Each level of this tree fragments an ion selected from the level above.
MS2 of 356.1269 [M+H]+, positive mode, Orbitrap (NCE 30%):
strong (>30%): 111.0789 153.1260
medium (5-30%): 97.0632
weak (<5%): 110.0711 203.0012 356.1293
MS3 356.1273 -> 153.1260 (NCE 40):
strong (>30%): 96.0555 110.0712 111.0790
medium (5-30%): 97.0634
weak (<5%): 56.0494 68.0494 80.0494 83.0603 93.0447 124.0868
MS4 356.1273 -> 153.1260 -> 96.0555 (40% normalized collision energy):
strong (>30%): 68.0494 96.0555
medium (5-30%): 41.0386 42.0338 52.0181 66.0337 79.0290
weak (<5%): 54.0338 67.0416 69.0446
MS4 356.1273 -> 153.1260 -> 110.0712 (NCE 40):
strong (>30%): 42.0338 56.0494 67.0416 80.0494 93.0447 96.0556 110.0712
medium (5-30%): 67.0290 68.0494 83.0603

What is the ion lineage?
C15H22N3O5S+ -(C7H7O5S)-> C8H15N3+ -(C3H7)-> C5H8N3+
MolecularFormula:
C15H21N3O5S
Which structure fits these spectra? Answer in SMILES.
CCCC(C)c1cc(NS(=O)(=O)c2cc(C(=O)OC)oc2C)n[nH]1
